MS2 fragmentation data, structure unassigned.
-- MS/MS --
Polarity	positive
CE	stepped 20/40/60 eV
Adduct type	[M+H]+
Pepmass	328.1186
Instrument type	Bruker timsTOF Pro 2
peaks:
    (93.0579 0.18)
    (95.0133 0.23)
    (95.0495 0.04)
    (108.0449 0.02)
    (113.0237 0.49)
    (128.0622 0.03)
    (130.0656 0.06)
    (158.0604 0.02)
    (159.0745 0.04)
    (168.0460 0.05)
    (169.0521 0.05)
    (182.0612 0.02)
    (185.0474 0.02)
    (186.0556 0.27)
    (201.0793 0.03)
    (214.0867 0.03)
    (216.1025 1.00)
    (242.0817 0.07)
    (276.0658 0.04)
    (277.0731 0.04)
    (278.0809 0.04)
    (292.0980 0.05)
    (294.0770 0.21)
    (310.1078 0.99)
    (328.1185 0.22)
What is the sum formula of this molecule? C18H17NO5. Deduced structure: COc1cccc(Oc2ccc(NC(=O)C3(C(=O)O)CC3)cc2)c1.
